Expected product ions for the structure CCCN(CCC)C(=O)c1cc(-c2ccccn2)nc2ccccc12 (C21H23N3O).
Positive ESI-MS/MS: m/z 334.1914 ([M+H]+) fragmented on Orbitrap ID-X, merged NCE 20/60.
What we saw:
strong (>30%): 207.0917 334.1916
medium (5-30%): 205.0761 206.0839 292.1453
weak (<5%): 100.1117 220.0999 223.0866 235.0870 250.0976
